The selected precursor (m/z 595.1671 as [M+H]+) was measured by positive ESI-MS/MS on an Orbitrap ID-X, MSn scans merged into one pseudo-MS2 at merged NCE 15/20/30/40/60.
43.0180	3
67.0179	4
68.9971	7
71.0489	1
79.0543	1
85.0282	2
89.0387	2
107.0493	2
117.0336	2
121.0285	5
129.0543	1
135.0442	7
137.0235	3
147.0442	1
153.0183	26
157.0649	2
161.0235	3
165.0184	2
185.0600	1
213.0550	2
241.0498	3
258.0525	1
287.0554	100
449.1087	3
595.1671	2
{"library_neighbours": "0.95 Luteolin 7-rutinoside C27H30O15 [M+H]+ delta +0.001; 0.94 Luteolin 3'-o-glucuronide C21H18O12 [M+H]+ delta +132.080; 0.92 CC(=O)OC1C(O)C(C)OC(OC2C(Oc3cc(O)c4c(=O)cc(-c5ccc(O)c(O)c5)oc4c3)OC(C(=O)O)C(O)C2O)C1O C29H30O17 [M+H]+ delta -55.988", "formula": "C27H30O15", "fragments": "287.0554 C15H11O6+, 153.0183 C7H5O4+, 135.0442 C8H7O2+, 121.0285 C7H5O2+, 68.9971 C3HO2+", "rdbe": "13"}
